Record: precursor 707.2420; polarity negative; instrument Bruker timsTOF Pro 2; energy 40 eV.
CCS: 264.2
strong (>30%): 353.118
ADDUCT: [2M-H]-
NEUTRAL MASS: 354.1249
FORMULA: C16H22N2O5S
FRAGMENTS: 353.118 C16H21N2O5S-
